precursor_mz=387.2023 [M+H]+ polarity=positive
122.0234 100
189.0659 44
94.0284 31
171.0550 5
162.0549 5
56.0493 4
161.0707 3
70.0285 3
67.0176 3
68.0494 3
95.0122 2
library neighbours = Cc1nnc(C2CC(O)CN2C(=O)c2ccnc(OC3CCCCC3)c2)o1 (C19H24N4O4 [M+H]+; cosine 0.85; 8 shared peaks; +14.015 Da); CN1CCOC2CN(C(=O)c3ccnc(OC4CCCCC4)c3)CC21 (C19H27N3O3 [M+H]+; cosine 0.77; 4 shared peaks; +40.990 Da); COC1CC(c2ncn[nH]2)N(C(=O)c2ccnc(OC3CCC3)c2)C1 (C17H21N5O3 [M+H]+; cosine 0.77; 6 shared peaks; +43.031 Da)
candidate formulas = C20H26N4O4 (-1.0 ppm), C20H29ClF2N2O (+3.6 ppm), C13H23F5N8 (-4.0 ppm), C16H33F2N2O2PS (-4.7 ppm); 37 CHNOPSFCl formulas within 5 ppm
formula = C20H26N4O4
groups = amide; alcohol; pyridine; pyrrolidine
smiles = C1(Oc2cc(C(=O)N3CC(O)CC3c3nnc(CC)o3)ccn2)CCCCC1
instrument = Orbitrap ID-X
collision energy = 60% (normalized)
